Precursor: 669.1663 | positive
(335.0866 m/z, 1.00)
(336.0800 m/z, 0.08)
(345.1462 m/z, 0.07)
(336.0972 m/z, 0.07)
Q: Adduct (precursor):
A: [2M+H]+
Q: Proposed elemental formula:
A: C16H15FN2O3S
Q: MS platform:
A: Bruker timsTOF Pro 2
Q: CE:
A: 20 eV
Q: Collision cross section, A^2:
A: 241.0
